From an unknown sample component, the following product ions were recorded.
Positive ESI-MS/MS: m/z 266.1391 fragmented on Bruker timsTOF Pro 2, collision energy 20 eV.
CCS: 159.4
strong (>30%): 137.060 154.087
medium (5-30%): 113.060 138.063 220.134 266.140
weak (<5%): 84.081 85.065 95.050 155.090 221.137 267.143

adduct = [M+H]+
formula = C14H19NO4
smiles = CCc1cc(C)c(C(=O)NC(C)(C(=O)O)C2CC2)o1
